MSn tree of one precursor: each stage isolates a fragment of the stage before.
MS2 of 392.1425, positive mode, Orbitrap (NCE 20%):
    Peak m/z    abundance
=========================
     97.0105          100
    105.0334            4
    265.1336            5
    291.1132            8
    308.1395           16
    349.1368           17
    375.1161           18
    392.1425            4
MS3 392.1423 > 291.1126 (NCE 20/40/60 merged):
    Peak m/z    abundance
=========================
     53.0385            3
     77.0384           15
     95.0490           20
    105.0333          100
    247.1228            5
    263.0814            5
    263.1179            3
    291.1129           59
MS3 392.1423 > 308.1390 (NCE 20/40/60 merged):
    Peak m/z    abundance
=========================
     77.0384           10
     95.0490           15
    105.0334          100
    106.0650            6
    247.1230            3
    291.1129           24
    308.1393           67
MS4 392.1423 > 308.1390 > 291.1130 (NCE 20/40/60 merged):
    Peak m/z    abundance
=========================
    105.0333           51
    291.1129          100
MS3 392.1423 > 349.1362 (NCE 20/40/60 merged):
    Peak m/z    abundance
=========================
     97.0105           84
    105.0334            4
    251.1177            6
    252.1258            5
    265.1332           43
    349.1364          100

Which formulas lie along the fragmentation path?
C22H22N3O2S+ -(C4H7NS)-> C18H15N2O2+
C22H22N3O2S+ -(C4H4S)-> C18H18N3O2+ -(H3N)-> C18H15N2O2+
C22H22N3O2S+ -(CHNO)-> C21H21N2OS+
1. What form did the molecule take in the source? [M+H]+
2. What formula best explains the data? C22H21N3O2S
3. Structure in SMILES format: O=C(NCc1cccs1)Nc1ccc2c(c1)N(C(=O)c1ccccc1)CCC2
